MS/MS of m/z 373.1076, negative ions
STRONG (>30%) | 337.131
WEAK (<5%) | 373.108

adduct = [M+Cl]-
formula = C18H18N4O3
groups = amide; methoxy; benzene ring
smiles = CCOc1ccc(C(=O)Nc2cccc(-c3ncn[nH]3)c2)cc1OC
instrument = Orbitrap ID-X
collision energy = 15% (normalized)
